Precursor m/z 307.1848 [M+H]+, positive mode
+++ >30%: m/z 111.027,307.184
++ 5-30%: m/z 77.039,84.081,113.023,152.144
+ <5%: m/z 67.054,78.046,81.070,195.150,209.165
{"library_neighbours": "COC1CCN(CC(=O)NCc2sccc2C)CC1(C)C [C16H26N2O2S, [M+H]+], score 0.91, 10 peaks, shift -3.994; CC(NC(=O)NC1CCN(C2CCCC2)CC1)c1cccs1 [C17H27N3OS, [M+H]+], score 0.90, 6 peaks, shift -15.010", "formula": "C17H26N2OS", "groups": "amide, tertiary amine, pyrrolidine, thiophene", "smiles": "Cc1ccsc1CNC(=O)CN1CCCC1C1CCCC1", "instrument": "Bruker timsTOF Pro 2", "collision_energy": "stepped 20/40/60 eV", "ccs": "178.6"}
